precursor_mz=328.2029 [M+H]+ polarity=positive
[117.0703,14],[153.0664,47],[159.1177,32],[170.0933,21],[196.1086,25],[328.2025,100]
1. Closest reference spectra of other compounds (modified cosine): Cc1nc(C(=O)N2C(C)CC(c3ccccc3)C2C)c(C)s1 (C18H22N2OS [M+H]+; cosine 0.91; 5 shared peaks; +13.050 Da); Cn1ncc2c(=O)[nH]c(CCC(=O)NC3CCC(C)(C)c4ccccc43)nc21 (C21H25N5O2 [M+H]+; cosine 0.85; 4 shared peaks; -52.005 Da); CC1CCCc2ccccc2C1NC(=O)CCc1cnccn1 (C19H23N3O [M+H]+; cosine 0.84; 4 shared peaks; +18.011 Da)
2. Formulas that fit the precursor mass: C18H30ClNO2 (-2.7 ppm), C19H25N3O2 (+2.9 ppm), C11H29N5O4S (+4.9 ppm), C14H31FNO4P (-5.7 ppm), C24H25N (-9.4 ppm); 27 CHNOPSFCl formulas within 10 ppm
3. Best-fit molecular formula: C19H25N3O2
4. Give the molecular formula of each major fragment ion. 196.1086 C9H14N3O2+, 159.1177 C12H15+, 153.0664 C7H9N2O2+
5. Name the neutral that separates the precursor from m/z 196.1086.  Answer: C10H12
6. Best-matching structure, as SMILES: COCCn1ccc(C(=O)N2C(C)CC(c3ccccc3)C2C)n1
7. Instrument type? Bruker timsTOF Pro 2
8. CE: 20 eV
9. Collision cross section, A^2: 181.5
